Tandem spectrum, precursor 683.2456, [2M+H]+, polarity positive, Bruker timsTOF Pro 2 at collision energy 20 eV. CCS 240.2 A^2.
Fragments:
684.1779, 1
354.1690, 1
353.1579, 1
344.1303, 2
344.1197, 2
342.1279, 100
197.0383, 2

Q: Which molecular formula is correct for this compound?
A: C18H19N3O2S
Q: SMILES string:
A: c12ccc(N3CC(C(=O)NCc4nccs4)CC3=O)cc1CCC2
